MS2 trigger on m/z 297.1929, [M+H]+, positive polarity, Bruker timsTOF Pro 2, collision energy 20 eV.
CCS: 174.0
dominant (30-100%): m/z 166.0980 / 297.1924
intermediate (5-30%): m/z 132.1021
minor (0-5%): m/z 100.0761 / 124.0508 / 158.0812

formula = C14H24N4O3
precursor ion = C14H25N4O3+
fragments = 166.0980 C8H12N3O+; 132.1021 C6H14NO2+; 124.0508 C5H6N3O+; 100.0761 C5H10NO+
diagnostic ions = 100.0761 = methylene-morpholinium
smiles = COCC1COCCN1C(=O)Nc1cn(C)nc1C(C)C
